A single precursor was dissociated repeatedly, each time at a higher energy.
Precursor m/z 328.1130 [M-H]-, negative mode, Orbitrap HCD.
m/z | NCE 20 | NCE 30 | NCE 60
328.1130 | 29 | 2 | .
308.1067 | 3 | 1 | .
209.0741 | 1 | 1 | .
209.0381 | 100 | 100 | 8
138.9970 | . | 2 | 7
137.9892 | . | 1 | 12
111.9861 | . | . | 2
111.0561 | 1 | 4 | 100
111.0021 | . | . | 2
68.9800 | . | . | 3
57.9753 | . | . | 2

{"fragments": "209.0381 C9H9N2O2S-; 137.9892 C5H2N2OS-", "formula": "C14H20FN3O3S", "smiles": "CC(C)C(=O)Nc1nc(CC(=O)N2CC(F)CC2CO)cs1"}
